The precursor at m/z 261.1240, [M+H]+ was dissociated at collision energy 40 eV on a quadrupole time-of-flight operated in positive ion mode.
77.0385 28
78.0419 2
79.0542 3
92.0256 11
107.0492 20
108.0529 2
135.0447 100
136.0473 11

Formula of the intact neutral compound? C14H16N2O3. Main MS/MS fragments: 135.0447 C8H7O2+; 107.0492 C7H7O+; 77.0385 C6H5+. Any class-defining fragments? 135.0447 = methylenedioxybenzyl or methoxybenzoyl, 77.0385 = phenyl. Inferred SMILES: COc1ccc(C(=O)N(C)Cc2cc(C)on2)cc1.
